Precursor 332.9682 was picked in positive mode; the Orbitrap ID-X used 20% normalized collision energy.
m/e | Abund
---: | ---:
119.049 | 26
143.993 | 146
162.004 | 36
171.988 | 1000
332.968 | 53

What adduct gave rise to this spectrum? [M+H]+. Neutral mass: 331.9612. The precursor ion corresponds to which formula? C12H11Cl2N2OS2+. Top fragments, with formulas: 171.988 C6H6NOS2+, 143.993 C5H6NS2+. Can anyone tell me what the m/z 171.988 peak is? C6H6NOS2+. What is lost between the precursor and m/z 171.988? C6H5Cl2N. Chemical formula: C12H10Cl2N2OS2. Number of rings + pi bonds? 8. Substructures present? amide; thioether; benzene ring; thiazole; aryl chloride. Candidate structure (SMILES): Cc1csc(SCC(=O)Nc2c(Cl)cccc2Cl)n1.
